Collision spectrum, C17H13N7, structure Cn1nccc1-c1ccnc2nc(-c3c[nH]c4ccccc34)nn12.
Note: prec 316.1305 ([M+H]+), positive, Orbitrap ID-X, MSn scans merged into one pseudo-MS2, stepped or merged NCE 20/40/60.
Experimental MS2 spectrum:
large (>30%): 316.130 131.060 117.057 90.046 89.038 | medium (5-30%): 177.077 159.066 116.049 104.049 77.038 63.023 | small (<5%): 132.055 130.065 95.049 64.031 51.023
